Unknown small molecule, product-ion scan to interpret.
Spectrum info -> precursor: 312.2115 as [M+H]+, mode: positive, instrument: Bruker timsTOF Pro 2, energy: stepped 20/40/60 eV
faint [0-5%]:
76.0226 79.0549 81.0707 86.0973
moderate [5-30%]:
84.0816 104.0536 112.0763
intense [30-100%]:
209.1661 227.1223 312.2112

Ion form [M+H]+; neutral M computed as 312.2115 - 1.0073 = 311.2042.
Candidates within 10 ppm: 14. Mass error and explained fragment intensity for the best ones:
C16H29N3OS +3.5 ppm, 100%
C14H31FNO3P +5.3 ppm, 76%
C9H26FN9S +8.5 ppm, 99%
C13H25N7O2 -8.8 ppm, 75%
C17H30NO2P +9.0 ppm, 93%
The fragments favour C16H29N3OS (+3.5 ppm; RDBE 4).
Proposed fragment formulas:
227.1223 C11H19N2OS+, loss of C5H11N
209.1661 C12H21N2O+, loss of C4H9NS
112.0763 C6H10NO+, loss of C10H20N2S
104.0536 C4H10NS+, loss of C12H20N2O
84.0816 C5H10N+, loss of C11H20N2OS
Structural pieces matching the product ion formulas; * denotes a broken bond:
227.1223 *C(=O)NCC1(N2CCSCC2)CCCC1
209.1661 *C1(CNC(=O)N(C)C2CCC2)CCCC1
112.0763 *C(=O)N(C)C1CCC1
104.0536 *N1CCSCC1
Assigned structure CN(C(=O)NCC1(N2CCSCC2)CCCC1)C1CCC1; molecular formula C16H29N3OS.
